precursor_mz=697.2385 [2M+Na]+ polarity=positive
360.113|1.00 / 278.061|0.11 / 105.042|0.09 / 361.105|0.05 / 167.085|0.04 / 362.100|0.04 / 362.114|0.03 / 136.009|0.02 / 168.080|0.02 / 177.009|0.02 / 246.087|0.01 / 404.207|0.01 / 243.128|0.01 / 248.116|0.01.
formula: C19H19N3OS
rdbe: 12
groups: amide, thioether, benzene ring, imidazole
smiles: S(CC(=O)NC(c1ccccc1)c1ccccc1)c1nccn1C
name: N-(diphenylmethyl)-2-[(1-methyl-1H-imidazol-2-yl)sulfanyl]acetamide
instrument: Bruker timsTOF Pro 2
collision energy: 60 eV
ccs: 264.6
